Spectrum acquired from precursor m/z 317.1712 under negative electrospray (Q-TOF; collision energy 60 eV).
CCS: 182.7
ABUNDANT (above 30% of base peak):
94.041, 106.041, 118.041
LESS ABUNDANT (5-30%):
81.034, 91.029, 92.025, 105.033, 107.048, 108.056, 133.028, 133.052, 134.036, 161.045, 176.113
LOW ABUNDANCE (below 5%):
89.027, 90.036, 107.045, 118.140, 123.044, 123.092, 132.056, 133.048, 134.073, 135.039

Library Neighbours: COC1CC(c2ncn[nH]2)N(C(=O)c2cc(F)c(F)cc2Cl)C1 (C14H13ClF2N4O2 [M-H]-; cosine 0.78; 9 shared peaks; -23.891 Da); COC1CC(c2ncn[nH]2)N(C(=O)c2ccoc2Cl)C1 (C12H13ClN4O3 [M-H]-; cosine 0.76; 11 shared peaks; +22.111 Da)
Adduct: [M-H]-
Candidate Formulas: C17H31ClOS (+0.2 ppm), C16H31O2PS (+0.7 ppm), C15H22N6O2 (-6.1 ppm), C12H23FN6O3 (-9.7 ppm); 23 CHNOPSFCl formulas within 10 ppm
Formula: C15H22N6O2
Fragments: 134.036 C6H4N3O-, 133.052 C6H5N4-, 118.041 C6H4N3-, 108.056 C5H6N3-, 106.041 C5H4N3-, 94.041 C4H4N3-, 92.025 C4H2N3-, 91.029 C5H3N2-
Smiles: COC1CC(c2ncn[nH]2)N(C(=O)c2cc(C(C)C)nn2C)C1
